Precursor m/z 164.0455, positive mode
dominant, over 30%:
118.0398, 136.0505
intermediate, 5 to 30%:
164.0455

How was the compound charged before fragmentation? [M+H]+
Top-ranked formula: C7H5N3O2
Which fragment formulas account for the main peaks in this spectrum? 136.0505 C6H6N3O+; 118.0398 C6H4N3+
Name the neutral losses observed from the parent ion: CO (carbon monoxide) to 136.0505, CH2O2 (formic acid (or H2O + CO)) to 118.0398
Compound: 7H-PYRROLO[2,3-D]PYRIMIDINE-4-CARBOXYLIC ACID
What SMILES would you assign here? O=C(O)c1ncnc2[nH]ccc12
Instrument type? Orbitrap ID-X
Which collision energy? NCE 30%
